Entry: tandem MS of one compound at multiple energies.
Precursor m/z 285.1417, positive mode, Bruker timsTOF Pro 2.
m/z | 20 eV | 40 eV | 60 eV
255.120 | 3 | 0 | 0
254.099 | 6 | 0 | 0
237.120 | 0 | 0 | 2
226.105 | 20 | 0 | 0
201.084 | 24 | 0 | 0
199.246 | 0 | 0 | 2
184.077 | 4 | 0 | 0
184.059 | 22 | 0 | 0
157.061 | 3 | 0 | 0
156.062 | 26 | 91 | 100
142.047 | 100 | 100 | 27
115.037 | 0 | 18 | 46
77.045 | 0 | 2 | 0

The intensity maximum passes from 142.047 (C7H6F2N+) at low energy to 156.062 (C8H8F2N+) at high energy.
Identify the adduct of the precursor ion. [M+H]+
Annotate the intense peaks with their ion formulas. 226.105 C12H14F2NO+; 201.084 C9H11F2N2O+; 184.059 C9H8F2NO+; 156.062 C8H8F2N+; 142.047 C7H6F2N+; 115.037 C6H5F2+
Suggest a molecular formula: C14H18F2N2O2
What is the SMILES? CCCCC(=O)NC(C(=O)NC)c1ccc(F)c(F)c1
